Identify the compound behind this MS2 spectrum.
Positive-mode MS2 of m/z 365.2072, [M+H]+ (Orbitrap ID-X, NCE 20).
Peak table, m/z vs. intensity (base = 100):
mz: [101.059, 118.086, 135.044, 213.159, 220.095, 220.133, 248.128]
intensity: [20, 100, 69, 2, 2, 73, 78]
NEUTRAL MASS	364.1998
FORMULA	C19H28N2O5
GROUPS	ester; amide; methoxy; benzene ring
SMILES	C(CC(C)C)(NC(=O)c1ccc(OC)cc1)C(=O)NCCCC(=O)OC
